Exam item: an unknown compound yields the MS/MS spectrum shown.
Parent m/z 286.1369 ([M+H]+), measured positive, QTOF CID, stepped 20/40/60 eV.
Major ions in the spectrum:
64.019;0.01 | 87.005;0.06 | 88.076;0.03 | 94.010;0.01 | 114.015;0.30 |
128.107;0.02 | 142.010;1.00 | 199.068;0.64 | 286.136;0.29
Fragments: 199.068 C9H9F2N2O+; 142.010 C6H2F2NO+; 114.015 C5H2F2N+
Neutral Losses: C4H9NO (morpholine) to 199.068
Formula: C13H17F2N3O2
Smiles: CC(CNC(=O)c1c(F)cncc1F)N1CCOCC1
Name: 3,5-difluoro-N-[2-(morpholin-4-yl)propyl]pyridine-4-carboxamide
